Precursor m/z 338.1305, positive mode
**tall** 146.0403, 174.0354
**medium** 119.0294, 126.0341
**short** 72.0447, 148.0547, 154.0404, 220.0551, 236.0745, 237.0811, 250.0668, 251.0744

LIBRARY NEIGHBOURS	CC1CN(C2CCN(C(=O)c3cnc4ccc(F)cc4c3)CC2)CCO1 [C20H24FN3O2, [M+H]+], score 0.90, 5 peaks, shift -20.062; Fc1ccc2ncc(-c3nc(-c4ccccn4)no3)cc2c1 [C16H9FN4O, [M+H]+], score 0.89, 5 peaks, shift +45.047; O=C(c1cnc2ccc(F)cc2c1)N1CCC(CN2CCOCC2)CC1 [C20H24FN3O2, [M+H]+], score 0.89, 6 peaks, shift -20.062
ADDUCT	[M+H]+
FORMULA	C19H16FN3O2
PRECURSOR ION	C19H17FN3O2+
GROUPS	amide; benzene ring; pyridine; aryl fluoride
SMILES	CN(C)C(=O)c1cccc(NC(=O)c2cnc3ccc(F)cc3c2)c1
INSTRUMENT	Bruker timsTOF Pro 2
COLLISION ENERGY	60 eV
CCS	175.8
